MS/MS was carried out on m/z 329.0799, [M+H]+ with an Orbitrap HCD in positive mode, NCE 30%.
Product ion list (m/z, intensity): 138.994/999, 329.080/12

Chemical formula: C16H13ClN4O2. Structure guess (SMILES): COc1ccc(-c2nc(N)n(C(=O)c3ccccc3Cl)n2)cc1.
